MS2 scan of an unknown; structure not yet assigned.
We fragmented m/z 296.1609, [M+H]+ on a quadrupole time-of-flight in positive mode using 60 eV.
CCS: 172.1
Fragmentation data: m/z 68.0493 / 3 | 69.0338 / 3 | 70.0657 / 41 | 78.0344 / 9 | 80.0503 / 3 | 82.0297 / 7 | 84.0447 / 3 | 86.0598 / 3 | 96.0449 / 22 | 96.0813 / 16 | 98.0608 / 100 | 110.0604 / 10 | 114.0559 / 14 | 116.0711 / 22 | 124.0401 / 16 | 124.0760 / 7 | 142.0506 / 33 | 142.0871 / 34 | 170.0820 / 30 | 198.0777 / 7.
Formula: C14H21N3O4
Smiles: CC(C)(C)c1noc(CCC(=O)N2CCC(C(=O)O)C2)n1
